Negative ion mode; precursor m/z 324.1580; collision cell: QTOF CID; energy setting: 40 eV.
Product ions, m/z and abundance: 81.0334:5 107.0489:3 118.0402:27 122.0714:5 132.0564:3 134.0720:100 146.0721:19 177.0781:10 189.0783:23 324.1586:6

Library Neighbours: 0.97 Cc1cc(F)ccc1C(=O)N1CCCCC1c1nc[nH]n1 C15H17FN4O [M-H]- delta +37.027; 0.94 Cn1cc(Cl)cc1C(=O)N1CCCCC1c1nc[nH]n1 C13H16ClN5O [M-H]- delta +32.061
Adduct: [M-H]-
Candidate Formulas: C16H19N7O (+0.5 ppm), C8H20F5N7O (+1.0 ppm), C12H24FN3O6 (+1.1 ppm), C20H23NO3 (-7.7 ppm); 30 CHNOPSFCl formulas within 10 ppm
Formula: C16H19N7O
Fragments: 189.0783 C9H9N4O-; 177.0781 C8H9N4O-; 146.0721 C8H8N3-; 134.0720 C7H8N3-; 132.0564 C7H6N3-; 122.0714 C6H8N3-; 118.0402 C6H4N3-; 81.0334 C5H5O-
Groups: amide, pyridine, piperidine, pyrazole
Smiles: c1(C)nn(C)c2ncc(C(=O)N3CCCCC3c3nc[nH]n3)cc12
